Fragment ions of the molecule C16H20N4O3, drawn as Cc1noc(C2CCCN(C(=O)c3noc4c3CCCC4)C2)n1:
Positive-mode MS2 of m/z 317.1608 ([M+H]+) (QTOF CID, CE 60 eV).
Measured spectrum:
strong (over 30%): 77.040; 83.026; 94.066; 150.056
medium (5 to 30%): 79.041; 79.056; 80.050; 82.029; 82.066; 92.050; 93.057; 96.054; 106.055; 107.050; 110.062; 111.056; 118.066; 122.060; 124.078; 137.072
CCS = 172.4
